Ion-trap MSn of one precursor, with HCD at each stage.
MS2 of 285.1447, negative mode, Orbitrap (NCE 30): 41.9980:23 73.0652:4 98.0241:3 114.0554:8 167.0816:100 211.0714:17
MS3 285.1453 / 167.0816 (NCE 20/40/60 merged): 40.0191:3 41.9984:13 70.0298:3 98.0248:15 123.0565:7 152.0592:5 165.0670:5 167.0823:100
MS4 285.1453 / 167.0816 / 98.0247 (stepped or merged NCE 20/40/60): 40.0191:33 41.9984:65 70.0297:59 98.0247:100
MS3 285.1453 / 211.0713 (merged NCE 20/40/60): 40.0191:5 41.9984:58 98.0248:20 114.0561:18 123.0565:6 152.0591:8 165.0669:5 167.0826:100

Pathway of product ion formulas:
C13H21N2O5-, minus C5H10O3 gives C8H11N2O2-, minus C4H7N gives C4H4NO2-
C13H21N2O5-, minus C4H10O gives C9H11N2O4-
{"adduct": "[M-H]-", "formula": "C13H22N2O5", "smiles": "CC(NC(=O)OC(C)(C)C)C(=O)N1CCCC1C(=O)O", "name": "Boc-ala-pro-oh"}
